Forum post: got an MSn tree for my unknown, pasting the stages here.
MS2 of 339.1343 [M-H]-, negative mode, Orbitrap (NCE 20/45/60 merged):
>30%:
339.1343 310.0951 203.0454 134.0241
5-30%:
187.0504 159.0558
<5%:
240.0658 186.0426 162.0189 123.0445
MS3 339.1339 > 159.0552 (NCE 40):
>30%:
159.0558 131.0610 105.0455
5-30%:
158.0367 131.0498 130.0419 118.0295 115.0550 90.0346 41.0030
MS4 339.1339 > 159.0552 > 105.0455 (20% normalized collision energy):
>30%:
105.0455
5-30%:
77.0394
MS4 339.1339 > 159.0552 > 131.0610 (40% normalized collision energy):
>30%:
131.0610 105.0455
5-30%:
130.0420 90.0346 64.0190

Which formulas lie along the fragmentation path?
C19H19N2O4- -(C10H12O3)-> C9H7N2O- -(C3H2O)-> C6H5N2-
C19H19N2O4- -(C10H12O3)-> C9H7N2O- -(CO)-> C8H7N2-
Molecular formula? C19H20N2O4
What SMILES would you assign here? CCOc1ccc(-c2n[nH]c(C)c2Oc2cccc(OC)c2)c(O)c1
